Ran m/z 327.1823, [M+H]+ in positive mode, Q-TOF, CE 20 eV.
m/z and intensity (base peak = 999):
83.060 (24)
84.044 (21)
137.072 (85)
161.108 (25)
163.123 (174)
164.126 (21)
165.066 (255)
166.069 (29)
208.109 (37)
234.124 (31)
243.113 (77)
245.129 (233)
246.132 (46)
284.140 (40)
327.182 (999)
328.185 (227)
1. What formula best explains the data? C18H22N4O2
2. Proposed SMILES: O=C(CCc1nc(C2CC2)no1)N1CCN(c2ccccc2)CC1
